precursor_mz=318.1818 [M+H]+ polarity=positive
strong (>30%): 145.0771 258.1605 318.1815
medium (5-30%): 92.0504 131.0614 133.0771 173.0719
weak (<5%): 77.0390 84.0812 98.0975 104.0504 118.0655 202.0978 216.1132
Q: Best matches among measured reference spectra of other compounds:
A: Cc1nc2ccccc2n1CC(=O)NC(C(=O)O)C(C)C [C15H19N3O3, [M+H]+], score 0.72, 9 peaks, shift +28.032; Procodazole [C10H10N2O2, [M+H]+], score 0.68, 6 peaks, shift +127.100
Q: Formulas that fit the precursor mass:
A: C17H23N3O3 (+1.8 ppm), C15H28NO4P (-3.4 ppm), C14H27ClF3NO (+3.8 ppm), C11H25F2N3O5 (-5.4 ppm); 22 CHNOPSFCl formulas within 10 ppm
Q: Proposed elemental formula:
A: C17H23N3O3
Q: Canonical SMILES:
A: C(C(C)C)C(NC(=O)Cn1c(C)nc2ccccc21)C(=O)OC
Q: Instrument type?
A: Bruker timsTOF Pro 2
Q: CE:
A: 20/40/60 eV combined
Q: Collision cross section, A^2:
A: 181.3
